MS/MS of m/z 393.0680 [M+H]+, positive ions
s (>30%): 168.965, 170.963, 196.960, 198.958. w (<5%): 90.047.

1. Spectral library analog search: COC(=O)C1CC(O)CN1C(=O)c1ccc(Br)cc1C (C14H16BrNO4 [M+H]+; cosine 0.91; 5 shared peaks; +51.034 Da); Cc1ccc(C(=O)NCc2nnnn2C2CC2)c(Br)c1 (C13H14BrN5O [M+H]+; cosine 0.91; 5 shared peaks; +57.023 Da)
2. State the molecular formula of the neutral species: C15H17BrN6O2
3. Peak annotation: 196.960 C8H6BrO+; 168.965 C7H6Br+; 90.047 C7H6+
4. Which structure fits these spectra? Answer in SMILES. Cc1cc(Br)ccc1C(=O)N1CCN(C(=O)Cn2cnnn2)CC1
5. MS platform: Bruker timsTOF Pro 2
6. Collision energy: 40 eV
7. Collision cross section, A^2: 181.1
